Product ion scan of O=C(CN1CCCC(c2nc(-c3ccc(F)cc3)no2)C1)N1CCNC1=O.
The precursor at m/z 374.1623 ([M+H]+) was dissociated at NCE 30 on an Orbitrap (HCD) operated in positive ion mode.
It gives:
<mz>84.0806 124.0756 127.0502 152.0706 210.1240 238.1190 260.1197 374.1625</mz>
<ab>28 1000 250 829 247 83 408 99</ab>
